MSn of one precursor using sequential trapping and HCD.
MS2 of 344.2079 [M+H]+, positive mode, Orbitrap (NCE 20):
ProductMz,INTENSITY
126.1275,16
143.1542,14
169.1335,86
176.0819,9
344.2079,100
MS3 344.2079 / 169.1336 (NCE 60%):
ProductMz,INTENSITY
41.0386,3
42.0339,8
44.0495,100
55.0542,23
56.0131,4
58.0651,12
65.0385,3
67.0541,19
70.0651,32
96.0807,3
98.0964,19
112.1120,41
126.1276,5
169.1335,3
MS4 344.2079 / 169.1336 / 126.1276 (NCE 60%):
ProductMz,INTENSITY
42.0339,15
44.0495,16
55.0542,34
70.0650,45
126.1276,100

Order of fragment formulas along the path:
C18H26N5O2+, minus C9H9N3O gives C9H17N2O+, minus CHNO gives C8H16N+
Q: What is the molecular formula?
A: C18H25N5O2
Q: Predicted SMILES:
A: n1oc(C)nc1-c1cccc(NC(=O)NCCC2CCN(C)CC2)c1
